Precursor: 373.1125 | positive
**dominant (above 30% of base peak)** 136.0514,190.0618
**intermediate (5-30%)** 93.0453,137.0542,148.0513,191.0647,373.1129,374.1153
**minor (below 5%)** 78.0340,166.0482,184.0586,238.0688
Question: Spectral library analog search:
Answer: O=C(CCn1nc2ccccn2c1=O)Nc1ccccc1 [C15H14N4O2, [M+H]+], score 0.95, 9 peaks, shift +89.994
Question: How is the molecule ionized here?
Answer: [M+H]+
Question: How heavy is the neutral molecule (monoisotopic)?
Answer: 372.1045
Question: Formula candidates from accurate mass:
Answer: C15H15F3N4O4 (+1.8 ppm), C20H21ClN2OS (-2.9 ppm), C23H14F2N2O (-5.9 ppm), C13H23ClFN2O5P (+9.4 ppm); 130 CHNOPSFCl formulas within 10 ppm
Question: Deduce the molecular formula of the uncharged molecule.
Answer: C15H15F3N4O4
Question: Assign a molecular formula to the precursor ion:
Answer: C15H16F3N4O4+
Question: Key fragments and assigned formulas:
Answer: 238.0688 C9H11F3NO3+; 184.0586 C6H9F3NO2+; 166.0482 C6H7F3NO+; 78.0340 C5H4N+
Question: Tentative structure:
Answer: O=C(O)C1CN(C(=O)CCn2nc3ccccn3c2=O)CC1C(F)(F)F
Question: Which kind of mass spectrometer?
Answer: Bruker timsTOF Pro 2
Question: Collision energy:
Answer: 20/40/60 eV combined
Question: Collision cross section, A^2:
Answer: 178.8
